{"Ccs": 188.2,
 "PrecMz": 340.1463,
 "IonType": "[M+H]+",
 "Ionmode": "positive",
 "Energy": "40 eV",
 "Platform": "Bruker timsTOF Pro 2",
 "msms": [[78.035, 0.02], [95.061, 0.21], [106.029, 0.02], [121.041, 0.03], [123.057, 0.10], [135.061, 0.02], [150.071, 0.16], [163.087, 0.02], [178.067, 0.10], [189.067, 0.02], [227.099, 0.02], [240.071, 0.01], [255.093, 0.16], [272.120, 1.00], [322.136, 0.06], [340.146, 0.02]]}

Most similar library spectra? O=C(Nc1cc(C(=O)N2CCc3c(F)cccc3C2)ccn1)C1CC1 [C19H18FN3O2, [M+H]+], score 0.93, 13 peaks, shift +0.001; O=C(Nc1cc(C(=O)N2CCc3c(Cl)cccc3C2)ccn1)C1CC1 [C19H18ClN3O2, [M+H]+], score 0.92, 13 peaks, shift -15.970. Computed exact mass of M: 339.1383. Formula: C19H18FN3O2. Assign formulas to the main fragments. 272.120 C15H15FN3O+; 255.093 C15H12FN2O+; 150.071 C9H9FN+. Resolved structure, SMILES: O=C(Nc1cc(C(=O)N2CCc3cc(F)ccc3C2)ccn1)C1CC1. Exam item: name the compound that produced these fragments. N-[4-(6-fluoro-1,2,3,4-tetrahydroisoquinoline-2-carbonyl)pyridin-2-yl]cyclopropanecarboxamide.
